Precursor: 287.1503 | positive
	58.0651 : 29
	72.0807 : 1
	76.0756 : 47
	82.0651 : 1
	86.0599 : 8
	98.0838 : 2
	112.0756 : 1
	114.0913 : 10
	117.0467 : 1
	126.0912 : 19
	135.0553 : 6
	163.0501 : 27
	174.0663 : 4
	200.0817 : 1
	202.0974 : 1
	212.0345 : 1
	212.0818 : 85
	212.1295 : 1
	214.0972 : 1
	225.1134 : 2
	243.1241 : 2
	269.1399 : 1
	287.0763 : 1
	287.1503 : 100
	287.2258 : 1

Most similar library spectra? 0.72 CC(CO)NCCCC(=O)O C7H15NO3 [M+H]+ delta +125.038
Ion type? [M+H]+
Formula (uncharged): C15H18N4O2
Substructures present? amide; tertiary amine; nitrile; pyridine; morpholine; pyrrolidine
Structure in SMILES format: C(=O)(c1ccc(C#N)c(C)n1)N1CC2OCCN(C)C2C1
MS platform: Orbitrap ID-X
CE: NCE 20
